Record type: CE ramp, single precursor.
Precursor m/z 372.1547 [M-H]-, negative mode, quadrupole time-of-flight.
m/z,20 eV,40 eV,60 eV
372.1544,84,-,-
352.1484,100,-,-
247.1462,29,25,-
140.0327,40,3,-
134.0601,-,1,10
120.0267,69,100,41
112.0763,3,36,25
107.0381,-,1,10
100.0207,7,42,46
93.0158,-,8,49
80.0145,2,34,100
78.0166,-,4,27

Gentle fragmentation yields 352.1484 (C17H20F2N3O3-) as the main ion, while stronger fragmentation makes 80.0145 (C4H2NO-) the main ion.
FRAGMENTS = 352.1484 C17H20F2N3O3-, 140.0327 C4H5F3NO-, 120.0267 C4H4F2NO-, 112.0763 C6H10NO-, 100.0207 C4H3FNO-, 93.0158 C3H3F2O-, 80.0145 C4H2NO-, 78.0166 C2H2F2N-
FORMULA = C17H22F3N3O3
SMILES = C(F)(F)(F)CNC(=O)CC(=O)NC1CCN(c2ccccc2OC)CC1
NAME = N'-[1-(2-methoxyphenyl)piperidin-4-yl]-N-(2,2,2-trifluoroethyl)propanediamide
